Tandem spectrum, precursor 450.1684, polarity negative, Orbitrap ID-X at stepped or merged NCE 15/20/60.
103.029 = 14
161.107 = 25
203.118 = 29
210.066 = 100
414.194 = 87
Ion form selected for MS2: [M+Cl]-
Which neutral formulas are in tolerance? C19H25F4N5O (-1.3 ppm), C18H29F4NO5 (+2.0 ppm), C14H28F3N7O2S (+3.1 ppm), C18H32F3NO4S (-3.4 ppm), C24H25N5O2 (-4.4 ppm); 43 CHNOPSFCl formulas within 5 ppm
Top-ranked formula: C24H25N5O2
Assigned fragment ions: 210.066 C12H8N3O-; 161.107 C10H13N2-; 103.029 C6H3N2-
Structure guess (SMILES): CC(=O)N1CC(C)(C)c2ccc(NC(=O)c3cccnc3NCc3ccncc3)cc21
